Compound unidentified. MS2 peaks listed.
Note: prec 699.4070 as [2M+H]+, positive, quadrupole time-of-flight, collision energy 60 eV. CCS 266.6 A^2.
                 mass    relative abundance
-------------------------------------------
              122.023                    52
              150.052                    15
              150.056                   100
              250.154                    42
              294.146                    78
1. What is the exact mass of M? 349.2002
2. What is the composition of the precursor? C36H55N6O8+
3. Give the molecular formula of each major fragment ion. 294.146 C14H20N3O4+, 250.154 C13H20N3O2+, 150.056 C8H8NO2+, 122.023 C6H4NO2+
4. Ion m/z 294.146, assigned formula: C14H20N3O4+
5. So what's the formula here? C18H27N3O4
6. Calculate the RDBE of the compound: 7
7. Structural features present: amide, carbamate, pyridine, pyrrolidine
8. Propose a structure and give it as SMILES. CCOc1ccc(C(=O)N2CC(C)C(NC(=O)OC(C)(C)C)C2)cn1
